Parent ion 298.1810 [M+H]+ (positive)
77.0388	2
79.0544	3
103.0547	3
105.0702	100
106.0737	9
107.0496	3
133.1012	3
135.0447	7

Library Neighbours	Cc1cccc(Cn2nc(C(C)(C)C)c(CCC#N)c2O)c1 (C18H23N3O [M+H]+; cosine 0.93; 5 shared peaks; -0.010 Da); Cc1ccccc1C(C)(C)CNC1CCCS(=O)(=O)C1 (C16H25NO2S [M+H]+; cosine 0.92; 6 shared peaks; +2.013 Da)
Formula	C19H23NO2
Diagnostic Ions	77.0388 = phenyl
Smiles	Cc1ccc(CC(C)N(C)Cc2ccc(C(=O)O)cc2)cc1
Instrument	Bruker timsTOF Pro 2
Collision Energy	40 eV
Ccs	170.0
